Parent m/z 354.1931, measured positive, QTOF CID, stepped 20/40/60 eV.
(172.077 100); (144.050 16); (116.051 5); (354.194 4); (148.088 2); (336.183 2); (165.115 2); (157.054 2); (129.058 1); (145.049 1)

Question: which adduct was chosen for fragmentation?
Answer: [M+H]+
Question: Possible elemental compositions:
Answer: C19H23N5O2 (+1.8 ppm), C19H31NOS2 (+3.2 ppm), C12H28FN7S2 (+7.5 ppm), C24H23N3 (-9.6 ppm); 35 CHNOPSFCl formulas within 10 ppm
Question: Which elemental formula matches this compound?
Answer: C19H23N5O2
Question: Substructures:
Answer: amide; alcohol; benzene ring; indole
Question: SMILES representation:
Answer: c12ccccc1n(CC)cc2C(=O)NCC1CC(c2nnc[nH]2)CC1O
Question: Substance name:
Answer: 1-ethyl-N-{[(1S,2S,4R)-2-hydroxy-4-(4H-1,2,4-triazol-3-yl)cyclopentyl]methyl}-1H-indole-3-carboxamide
